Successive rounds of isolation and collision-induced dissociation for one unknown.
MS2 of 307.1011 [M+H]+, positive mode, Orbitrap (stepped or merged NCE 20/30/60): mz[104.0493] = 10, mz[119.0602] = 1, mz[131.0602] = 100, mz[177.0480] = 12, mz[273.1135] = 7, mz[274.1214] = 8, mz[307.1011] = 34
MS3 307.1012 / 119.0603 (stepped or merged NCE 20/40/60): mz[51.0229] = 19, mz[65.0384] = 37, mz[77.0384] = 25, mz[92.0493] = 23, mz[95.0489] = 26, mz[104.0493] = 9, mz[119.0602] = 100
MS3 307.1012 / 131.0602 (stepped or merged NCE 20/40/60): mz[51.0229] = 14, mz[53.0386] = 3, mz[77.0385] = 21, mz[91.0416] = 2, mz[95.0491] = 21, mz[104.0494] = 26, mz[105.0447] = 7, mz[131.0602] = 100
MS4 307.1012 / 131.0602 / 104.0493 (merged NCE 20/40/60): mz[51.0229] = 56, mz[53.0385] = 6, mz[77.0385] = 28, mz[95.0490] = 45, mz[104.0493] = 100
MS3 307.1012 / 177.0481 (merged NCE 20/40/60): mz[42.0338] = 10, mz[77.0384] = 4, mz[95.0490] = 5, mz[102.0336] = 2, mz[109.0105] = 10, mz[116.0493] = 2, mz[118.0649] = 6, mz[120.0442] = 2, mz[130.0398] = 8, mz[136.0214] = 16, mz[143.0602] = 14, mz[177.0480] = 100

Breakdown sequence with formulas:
C17H15N4S+, minus C10H8N2S gives C7H7N2+
C17H15N4S+, minus C9H8N2S gives C8H7N2+, minus CHN gives C7H6N+
C17H15N4S+, minus C8H6N2 gives C9H9N2S+
{"formula": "C17H14N4S", "smiles": "Cc1nc(SCc2nc3ccccc3[nH]2)c2ccccc2n1"}
